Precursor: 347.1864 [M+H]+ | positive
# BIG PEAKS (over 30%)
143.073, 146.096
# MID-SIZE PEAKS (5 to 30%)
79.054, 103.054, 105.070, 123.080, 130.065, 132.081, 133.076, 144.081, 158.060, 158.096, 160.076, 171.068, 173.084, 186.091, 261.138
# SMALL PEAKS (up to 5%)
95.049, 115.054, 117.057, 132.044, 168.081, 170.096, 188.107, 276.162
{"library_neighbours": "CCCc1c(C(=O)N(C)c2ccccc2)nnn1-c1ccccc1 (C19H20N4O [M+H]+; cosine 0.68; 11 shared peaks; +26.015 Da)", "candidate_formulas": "C21H22N4O (-0.7 ppm), C14H28F2O7 (-3.4 ppm), C18H28F2O2S (+3.8 ppm); 23 CHNOPSFCl formulas within 5 ppm", "formula": "C21H22N4O", "fragments": "158.060 C10H8NO+, 144.081 C10H10N+, 143.073 C10H9N+, 132.081 C9H10N+, 130.065 C9H8N+, 105.070 C8H9+, 103.054 C8H7+, 79.054 C6H7+", "smiles": "CCc1ccc(-n2nnc(C(=O)N3CCCc4ccccc43)c2C)cc1", "instrument": "Orbitrap ID-X", "collision_energy": "NCE 60"}
